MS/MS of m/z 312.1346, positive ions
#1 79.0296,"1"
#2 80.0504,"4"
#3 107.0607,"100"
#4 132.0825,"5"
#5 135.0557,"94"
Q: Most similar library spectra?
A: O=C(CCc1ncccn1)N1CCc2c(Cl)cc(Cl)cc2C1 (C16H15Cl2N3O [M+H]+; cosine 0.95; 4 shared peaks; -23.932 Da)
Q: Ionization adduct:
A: [M+H]+
Q: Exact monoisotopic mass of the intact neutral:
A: 311.1270
Q: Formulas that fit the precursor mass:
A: C17H17N3O3 (+1.1 ppm), C15H19F2N3S (+1.8 ppm), C14H24ClF2NS (-4.1 ppm), C11H18N7O2P (+4.4 ppm), C17H17F4N (-7.7 ppm); 37 CHNOPSFCl formulas within 10 ppm
Q: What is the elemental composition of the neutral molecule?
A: C17H17N3O3
Q: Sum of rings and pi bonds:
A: 11
Q: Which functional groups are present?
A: carboxylic acid; amide; benzene ring; pyrimidine
Q: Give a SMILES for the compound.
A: O=C(O)C1c2ccccc2CCN1C(=O)CCc1ccncn1
Q: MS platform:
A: Bruker timsTOF Pro 2
Q: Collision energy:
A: 40 eV
Q: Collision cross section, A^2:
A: 244.8
